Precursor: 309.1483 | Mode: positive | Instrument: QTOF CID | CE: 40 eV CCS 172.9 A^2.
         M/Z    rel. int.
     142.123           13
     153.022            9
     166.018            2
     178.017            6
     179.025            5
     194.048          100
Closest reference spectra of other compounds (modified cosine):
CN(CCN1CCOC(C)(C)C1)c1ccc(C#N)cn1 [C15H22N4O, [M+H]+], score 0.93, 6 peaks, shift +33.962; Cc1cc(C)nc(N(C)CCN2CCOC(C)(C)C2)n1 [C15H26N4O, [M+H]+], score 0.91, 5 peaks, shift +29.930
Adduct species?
[M+H]+
Determine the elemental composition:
C15H21ClN4O
Fragment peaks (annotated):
194.048 C9H9ClN3+, 178.017 C8H5ClN3+, 153.022 C7H6ClN2+, 142.123 C8H16NO+
Functional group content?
tertiary amine; nitrile; pyridine; morpholine; aryl chloride
Annotation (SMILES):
CN(CCN1CCOC(C)(C)C1)c1ncc(C#N)cc1Cl
